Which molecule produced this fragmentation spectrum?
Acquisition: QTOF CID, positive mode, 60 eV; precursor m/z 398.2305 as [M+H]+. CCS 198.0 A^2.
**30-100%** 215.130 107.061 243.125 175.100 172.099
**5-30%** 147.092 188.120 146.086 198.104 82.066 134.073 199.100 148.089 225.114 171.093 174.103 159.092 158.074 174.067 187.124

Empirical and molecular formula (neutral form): C20H27N7O2. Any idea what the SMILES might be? Cc1cc(C)nc(-n2cc(C(=O)N3CCC4C(C3)NC(=O)N4C)c(C(C)C)n2)n1.
